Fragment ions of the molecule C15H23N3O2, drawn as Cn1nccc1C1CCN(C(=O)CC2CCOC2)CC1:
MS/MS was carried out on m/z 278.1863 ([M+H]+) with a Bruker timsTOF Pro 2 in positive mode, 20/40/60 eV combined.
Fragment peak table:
84.0809 (10)
95.0606 (16)
121.0763 (9)
149.1077 (6)
164.0821 (7)
166.1344 (28)
192.1138 (9)
278.1872 (100)
CCS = 169.4
